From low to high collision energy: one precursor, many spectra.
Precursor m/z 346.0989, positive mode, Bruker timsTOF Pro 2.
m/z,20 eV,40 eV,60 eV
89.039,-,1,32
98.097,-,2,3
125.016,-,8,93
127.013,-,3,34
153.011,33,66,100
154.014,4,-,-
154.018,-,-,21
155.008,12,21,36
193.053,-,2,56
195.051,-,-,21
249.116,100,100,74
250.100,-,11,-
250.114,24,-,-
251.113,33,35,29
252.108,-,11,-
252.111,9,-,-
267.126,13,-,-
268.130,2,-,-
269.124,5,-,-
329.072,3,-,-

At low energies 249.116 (C14H18ClN2+) dominates the spectrum; 153.011 (C8H6ClO+) does so at high energies.
By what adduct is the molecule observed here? [M+H]+. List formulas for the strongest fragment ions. 267.126 C14H20ClN2O+, 250.100 C14H17ClNO+, 249.116 C14H18ClN2+, 193.053 C10H10ClN2+, 153.011 C8H6ClO+, 125.016 C7H6Cl+, 89.039 C7H5+. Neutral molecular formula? C14H20ClN3O3S. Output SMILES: Cc1ccc(C(=O)N2CCCCC2CNS(N)(=O)=O)c(Cl)c1.
